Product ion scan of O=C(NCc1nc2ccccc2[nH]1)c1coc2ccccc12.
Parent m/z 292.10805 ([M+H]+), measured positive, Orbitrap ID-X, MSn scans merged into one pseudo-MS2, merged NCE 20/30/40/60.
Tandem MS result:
S, > 30 %: [145.02823 [C9H5O2+], 89.03846 [C7H5+], 131.06033 [C8H7N2+]]
M, 5–30 %: [292.10834 [C17H14N3O2+], 63.02287, 95.04907, 104.04941, 51.02292, 117.03333 [C8H5O+]]
W, ≤ 5 %: [77.03850 [C6H5+], 105.04466]
